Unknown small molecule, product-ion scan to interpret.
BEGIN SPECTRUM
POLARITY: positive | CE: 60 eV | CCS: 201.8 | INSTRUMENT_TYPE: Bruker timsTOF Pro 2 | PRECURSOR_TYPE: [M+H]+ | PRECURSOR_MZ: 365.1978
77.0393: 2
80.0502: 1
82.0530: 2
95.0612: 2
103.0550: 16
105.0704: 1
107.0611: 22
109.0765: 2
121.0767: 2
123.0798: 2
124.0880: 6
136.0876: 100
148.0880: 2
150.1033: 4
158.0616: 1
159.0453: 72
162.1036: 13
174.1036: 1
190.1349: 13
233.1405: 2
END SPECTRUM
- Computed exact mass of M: 364.1899
- Proposed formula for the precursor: C21H25N4O2+
- MS2 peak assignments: 159.0453 C10H7O2+, 136.0876 C7H10N3+, 107.0611 C6H7N2+
- Formula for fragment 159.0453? C10H7O2+
- What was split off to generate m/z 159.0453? C11H18N4
- What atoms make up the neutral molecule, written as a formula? C21H24N4O2
- How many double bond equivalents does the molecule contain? 12
- What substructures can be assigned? amide, benzene ring, piperidine, furan, pyrimidine
- Annotated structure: Cc1ccc2oc(C(=O)NC3CCN(c4cc(C)nc(C)n4)CC3)cc2c1
